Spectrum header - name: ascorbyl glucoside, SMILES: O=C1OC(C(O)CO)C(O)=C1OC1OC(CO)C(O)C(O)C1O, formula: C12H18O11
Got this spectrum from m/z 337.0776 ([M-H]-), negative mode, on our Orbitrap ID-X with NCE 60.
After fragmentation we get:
major at m/z 59.0134 [C2H3O2-]; 68.9978 [C3HO2-]; 71.0134 [C3H3O2-]; 85.0291 [C4H5O2-]; 113.9954 [C4H2O4-].
moderate at m/z 41.0029 [C2HO-]; 44.9979 [CHO2-]; 55.0184 [C3H3O-]; 57.0341 [C3H5O-]; 73.0290 [C3H5O2-]; 75.0082 [C2H3O3-]; 83.0133 [C4H3O2-]; 87.0083 [C3H3O3-]; 95.0134 [C5H3O2-]; 99.0082 [C4H3O3-]; 111.0084 [C5H3O3-]; 113.0240 [C5H5O3-]; 174.0163 [C6H6O6-].
